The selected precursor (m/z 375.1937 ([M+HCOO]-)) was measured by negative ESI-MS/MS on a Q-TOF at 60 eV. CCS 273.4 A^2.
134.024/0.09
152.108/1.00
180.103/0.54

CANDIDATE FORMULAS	C11H28ClFN6O2 (+2.6 ppm), C19H26N2O3 (+3.5 ppm), C14H27ClN6O (+6.1 ppm); 26 CHNOPSFCl formulas within 10 ppm
FORMULA	C19H26N2O3
SMILES	CCOc1ccc(N2CC(C(=O)NC3CCCCC3)CC2=O)cc1
